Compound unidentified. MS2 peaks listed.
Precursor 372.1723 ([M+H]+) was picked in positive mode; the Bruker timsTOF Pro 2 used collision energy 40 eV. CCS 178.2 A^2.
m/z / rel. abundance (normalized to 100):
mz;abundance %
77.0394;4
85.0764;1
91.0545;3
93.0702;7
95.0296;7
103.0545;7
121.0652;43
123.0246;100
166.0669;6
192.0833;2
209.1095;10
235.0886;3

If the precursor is [M+H]+, then M = 372.1723 - 1.0073 = 371.1650 Da.
Taking C20H22FN3O3 from the 72 candidates at 10 ppm (+1.4 ppm error, RDBE 11).
Interpreting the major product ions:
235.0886 C12H12FN2O2+, loss of C8H11NO
209.1095 C11H14FN2O+, loss of C9H9NO2
166.0669 C9H9FNO+, loss of C11H14N2O2
123.0246 C7H4FO+, loss of C13H19N3O2
121.0652 C8H9O+, loss of C12H14FN3O2
103.0545 C8H7+, loss of C12H16FN3O3
95.0296 C6H4F+, loss of C14H19N3O3
93.0702 C7H9+, loss of C13H14FN3O3
91.0545 C7H7+, loss of C13H16FN3O3; benzyl/tropylium
Putative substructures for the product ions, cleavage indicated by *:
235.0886 *C(=O)N1CCN(C(=O)c2cccc(F)c2)CC1
209.1095 *N1CCN(C(=O)c2cccc(F)c2)CC1
123.0246 *C(=O)c1cccc(F)c1
121.0652 *C(C)c1cccc(O)c1
We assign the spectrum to 4-(3-fluorobenzoyl)-N-[(1R)-1-(3-hydroxyphenyl)ethyl]piperazine-1-carboxamide, formula C20H22FN3O3, SMILES CC(NC(=O)N1CCN(C(=O)c2cccc(F)c2)CC1)c1cccc(O)c1.
